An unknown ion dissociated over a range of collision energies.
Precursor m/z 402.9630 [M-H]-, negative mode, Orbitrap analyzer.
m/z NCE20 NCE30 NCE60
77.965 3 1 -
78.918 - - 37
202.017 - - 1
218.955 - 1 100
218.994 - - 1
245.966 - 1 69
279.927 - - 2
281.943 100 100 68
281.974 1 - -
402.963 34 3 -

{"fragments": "281.943 C10H6BrClN3-; 245.966 C10H5BrN3-; 78.918 Br-", "formula": "C13H14BrClN4O2S", "smiles": "c1(-c2c(Cl)ncnc2NS(=O)(=O)NCCC)ccc(Br)cc1"}
